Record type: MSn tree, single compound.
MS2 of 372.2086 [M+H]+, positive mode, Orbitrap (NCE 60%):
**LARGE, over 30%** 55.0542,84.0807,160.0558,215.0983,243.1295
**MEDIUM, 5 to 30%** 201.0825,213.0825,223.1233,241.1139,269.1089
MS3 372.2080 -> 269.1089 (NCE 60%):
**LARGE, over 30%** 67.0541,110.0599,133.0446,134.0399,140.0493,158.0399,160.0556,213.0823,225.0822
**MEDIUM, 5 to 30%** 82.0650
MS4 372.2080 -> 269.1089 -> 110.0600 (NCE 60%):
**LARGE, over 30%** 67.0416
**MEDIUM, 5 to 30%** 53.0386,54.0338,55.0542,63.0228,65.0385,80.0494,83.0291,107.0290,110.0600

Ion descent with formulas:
C21H27FN3O2+ -(C5H13NO)-> C16H14FN2O+ -(C10H6FN)-> C6H8NO+
Formula: C21H26FN3O2
Smiles: COCc1cc(N2CCCC(C(=O)NCC3CC3)C2)c2cc(F)ccc2n1
